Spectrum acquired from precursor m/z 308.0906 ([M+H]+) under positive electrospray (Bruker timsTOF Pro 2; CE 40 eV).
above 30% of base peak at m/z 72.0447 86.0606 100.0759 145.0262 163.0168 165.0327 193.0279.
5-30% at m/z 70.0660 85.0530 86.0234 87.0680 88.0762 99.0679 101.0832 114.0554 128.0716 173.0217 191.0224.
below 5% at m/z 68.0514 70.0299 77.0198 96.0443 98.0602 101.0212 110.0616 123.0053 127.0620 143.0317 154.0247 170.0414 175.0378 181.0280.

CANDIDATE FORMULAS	C13H13F4NO3 (+0.5 ppm), C19H14FNS (+0.7 ppm), C10H20ClF2NO3S (+4.2 ppm), C7H19Cl2N5O4 (+6.2 ppm), C6H16F3N7S2 (-8.9 ppm); 53 CHNOPSFCl formulas within 10 ppm
FORMULA	C13H13F4NO3
SMILES	O=C(COc1ccc(F)c(C(F)(F)F)c1)N1CCOCC1
